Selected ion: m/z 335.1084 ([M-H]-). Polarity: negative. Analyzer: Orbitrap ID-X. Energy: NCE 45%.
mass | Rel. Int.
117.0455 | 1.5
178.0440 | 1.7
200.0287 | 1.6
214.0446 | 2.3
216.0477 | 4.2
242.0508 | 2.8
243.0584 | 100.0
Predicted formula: C17H16N6S. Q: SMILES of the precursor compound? CCc1nc(Nc2cnn(Cc3ccccn3)c2)c2ccsc2n1.
